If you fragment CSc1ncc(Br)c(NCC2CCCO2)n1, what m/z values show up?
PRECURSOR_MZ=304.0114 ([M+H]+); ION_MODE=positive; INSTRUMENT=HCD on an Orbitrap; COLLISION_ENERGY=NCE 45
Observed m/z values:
Moderate, 5–30 % | 304.0103 [C10H15BrN3OS+], 231.9537 [C6H7BrN3S+], 62.0183, 57.0697 [C4H9+], 55.0540 [C4H7+], 43.0177 [C2H3O+]
Major, > 30 % | 219.9538 [C5H7BrN3S+], 85.0645 [C5H9O+], 67.0540 [C5H7+]
